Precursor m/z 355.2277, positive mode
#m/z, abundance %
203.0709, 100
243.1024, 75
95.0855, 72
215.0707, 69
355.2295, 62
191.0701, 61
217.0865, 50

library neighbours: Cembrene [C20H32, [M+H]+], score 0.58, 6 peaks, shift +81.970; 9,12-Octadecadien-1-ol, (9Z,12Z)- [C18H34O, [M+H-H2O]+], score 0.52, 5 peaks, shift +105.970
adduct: [M+H-2H2O]+
formula: C23H34O5
fragments: 243.1024 C15H15O3+; 217.0865 C13H13O3+; 215.0707 C13H11O3+; 203.0709 C12H11O3+; 191.0701 C11H11O3+; 95.0855 C7H11+
class: Phenoxyacetic acid derivatives
groups: carboxylic acid; alcohol; benzene ring
name: Treprostinil
smiles: CCCCCC(O)CCC1C(O)CC2Cc3c(cccc3OCC(=O)O)CC21
instrument: Orbitrap ID-X
collision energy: NCE 20
